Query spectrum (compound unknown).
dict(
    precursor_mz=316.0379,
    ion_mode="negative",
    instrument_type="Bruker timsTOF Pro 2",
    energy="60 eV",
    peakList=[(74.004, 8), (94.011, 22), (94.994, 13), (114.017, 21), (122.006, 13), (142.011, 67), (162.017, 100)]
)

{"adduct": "[M-H]-", "formula": "C12H10F3N3O2S", "smiles": "CC(=O)Nc1nc(Cn2cccc(C(F)(F)F)c2=O)cs1"}
